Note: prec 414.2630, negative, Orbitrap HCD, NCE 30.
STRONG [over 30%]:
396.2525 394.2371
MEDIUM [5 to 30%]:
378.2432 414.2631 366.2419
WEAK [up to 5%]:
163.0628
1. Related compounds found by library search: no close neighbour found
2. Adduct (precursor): [M-H]-
3. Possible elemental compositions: C18H37ClF3N5 (+3.2 ppm), C13H37N9O4S (+3.3 ppm), C25H37NO4 (-4.8 ppm); 19 CHNOPSFCl formulas within 5 ppm
4. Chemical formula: C25H37NO4
5. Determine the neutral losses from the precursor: H2O (water) to 396.2525; H4O2 (two waters) to 378.2432
6. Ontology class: Benzene and substituted derivatives / Benzyl alcohols
7. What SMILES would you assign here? OCc1cc(C(O)CNCCCCCCOCCCCc2ccccc2)ccc1O
8. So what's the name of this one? salmeterol
